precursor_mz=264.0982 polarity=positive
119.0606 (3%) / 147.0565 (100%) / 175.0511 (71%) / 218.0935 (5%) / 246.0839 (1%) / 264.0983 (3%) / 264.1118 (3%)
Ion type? [M+H]+
Anyone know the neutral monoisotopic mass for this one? 263.0906
Neutral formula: C12H13N3O4
Losses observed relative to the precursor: CH2O2 (formic acid (or H2O + CO)) to 218.0935
Give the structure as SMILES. C(=O)(Cn1c(=O)[nH]c2ccccc21)NC(C)C(=O)O
Instrument: Bruker timsTOF Pro 2
Energy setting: 20 eV
CCS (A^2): 159.5
